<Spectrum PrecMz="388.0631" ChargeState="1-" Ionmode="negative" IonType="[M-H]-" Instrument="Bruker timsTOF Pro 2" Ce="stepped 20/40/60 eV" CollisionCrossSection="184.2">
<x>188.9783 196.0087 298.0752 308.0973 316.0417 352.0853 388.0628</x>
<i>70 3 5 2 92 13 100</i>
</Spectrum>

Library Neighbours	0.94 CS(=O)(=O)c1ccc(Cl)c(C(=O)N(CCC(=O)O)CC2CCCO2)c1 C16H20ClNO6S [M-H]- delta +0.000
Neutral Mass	389.0700
Candidate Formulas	C16H20ClNO6S (+1.0 ppm), C11H20NO12P (-5.0 ppm), C10H18F2N5O5PS (-7.9 ppm); 173 CHNOPSFCl formulas within 10 ppm
Formula	C16H20ClNO6S
Fragments	352.0853 C16H18NO6S-, 316.0417 C13H15ClNO4S-, 298.0752 C13H16NO5S-, 188.9783 C7H6ClO2S-
Smiles	CS(=O)(=O)c1ccc(Cl)c(C(=O)N(CCC(=O)O)C2CCOCC2)c1
Name	3-[1-(2-chloro-5-methanesulfonylphenyl)-N-(oxan-4-yl)formamido]propanoic acid
